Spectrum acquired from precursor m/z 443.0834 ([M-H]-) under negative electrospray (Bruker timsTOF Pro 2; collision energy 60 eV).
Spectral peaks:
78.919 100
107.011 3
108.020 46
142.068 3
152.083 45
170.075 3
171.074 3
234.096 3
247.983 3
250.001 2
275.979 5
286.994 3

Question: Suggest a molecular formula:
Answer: C19H21BrN6O2
Question: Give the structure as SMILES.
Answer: O=C(Cn1nc2n(c1=O)CCCCC2)Nc1ccnn1Cc1cccc(Br)c1
